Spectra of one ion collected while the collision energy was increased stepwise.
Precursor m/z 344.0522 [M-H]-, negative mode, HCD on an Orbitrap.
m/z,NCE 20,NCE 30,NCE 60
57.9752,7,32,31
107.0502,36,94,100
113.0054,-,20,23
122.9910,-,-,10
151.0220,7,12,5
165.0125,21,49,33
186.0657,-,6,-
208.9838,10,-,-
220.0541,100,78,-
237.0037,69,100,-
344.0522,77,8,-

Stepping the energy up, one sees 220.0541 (C10H10N3OS-) lose its lead to 107.0502 (C7H7O-).
What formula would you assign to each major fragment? 220.0541 C10H10N3OS-; 208.9838 C8H5N2OS2-; 122.9910 C6H3OS-; 113.0054 C3H3N3S-; 107.0502 C7H7O-. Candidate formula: C16H15N3O2S2. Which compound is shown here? N-{5-[(4-methylphenoxy)methyl]-1,3,4-thiadiazol-2-yl}-2-(2-thienyl)acetamide. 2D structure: Cc1ccc(OCc2nnc(NC(=O)Cc3cccs3)s2)cc1.
